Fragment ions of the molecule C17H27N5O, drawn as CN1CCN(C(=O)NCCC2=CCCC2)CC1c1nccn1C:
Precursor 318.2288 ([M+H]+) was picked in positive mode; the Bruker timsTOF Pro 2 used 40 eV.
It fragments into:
70.065 | 14% [C4H8N+]; 83.060 | 60% [C4H7N2+]; 85.076 | 4% [C4H9N2+]; 95.086 | 7% [C7H11+]; 97.076 | 43% [C5H9N2+]; 99.092 | 100% [C5H11N2+]; 111.056 | 35% [C5H7N2O+]; 141.090 | 8% [C6H11N3O+]; 142.098 | 15% [C6H12N3O+]; 154.098 | 15% [C7H12N3O+]; 181.146 | 2% [C9H17N4+]; 236.177 | 3% [C13H22N3O+]
